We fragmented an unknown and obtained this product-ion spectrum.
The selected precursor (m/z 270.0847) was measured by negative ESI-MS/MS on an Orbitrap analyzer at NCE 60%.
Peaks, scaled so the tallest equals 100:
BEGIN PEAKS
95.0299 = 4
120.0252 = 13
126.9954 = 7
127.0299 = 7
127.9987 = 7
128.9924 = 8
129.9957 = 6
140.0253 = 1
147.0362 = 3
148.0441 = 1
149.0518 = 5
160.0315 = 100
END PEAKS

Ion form [M-H]-; neutral M computed as 270.0847 + 1.0073 = 271.0920.
Only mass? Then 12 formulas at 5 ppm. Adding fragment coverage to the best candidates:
C15H11F2N3 -0.5 ppm, 83%
C9H19ClFN3OS -0.6 ppm, 62%
C7H15F2N5O2S +1.9 ppm, 26%
C9H21NO4S2 +2.9 ppm, 13%
C12H12F3N3O -4.7 ppm, 82%
Tie-break: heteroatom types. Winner C15H11F2N3 (-0.5 ppm, RDBE 11); runner-up C12H12F3N3O needs more element kinds.
Here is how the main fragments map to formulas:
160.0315 C8H3FN3-, loss of C7H7F
149.0518 C8H6FN2-, loss of C7H4FN
147.0362 C8H4FN2-, loss of C7H6FN
127.0299 C8H3N2-, loss of C7H7F2N
95.0299 C6H4F-, loss of C9H6FN3
Possible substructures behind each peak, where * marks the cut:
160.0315 *Nc1ncnc2ccc(F)cc12
149.0518 *c1ncnc2ccc(F)cc12
147.0362 *c1ncnc2ccc(F)cc12
127.0299 *c1ccc2ncnc(*)c2c1
The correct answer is Spautin-1, C15H11F2N3, SMILES Fc1ccc(CNc2ncnc3ccc(F)cc23)cc1.
